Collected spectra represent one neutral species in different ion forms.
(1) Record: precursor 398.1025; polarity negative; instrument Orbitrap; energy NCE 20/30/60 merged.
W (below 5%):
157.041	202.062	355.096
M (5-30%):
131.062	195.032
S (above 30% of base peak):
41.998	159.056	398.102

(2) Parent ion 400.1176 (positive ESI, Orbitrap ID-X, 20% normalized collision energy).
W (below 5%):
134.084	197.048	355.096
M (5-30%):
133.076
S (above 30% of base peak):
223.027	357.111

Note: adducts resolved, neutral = 399.1098 from 398.1025 as [M-H]-; 399.1103 from 400.1176 as [M+H]+.
{"formula": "C19H18ClN5O3", "fragments": "from the [M+H]+ precursor, 357.111 C18H18ClN4O2+; 223.027 C10H8ClN2O2+; 133.076 C8H9N2+", "smiles": "NC(=O)N1CCc2cc(NC(=O)c3cc(N4CCNC4=O)ccc3Cl)ccc21"}
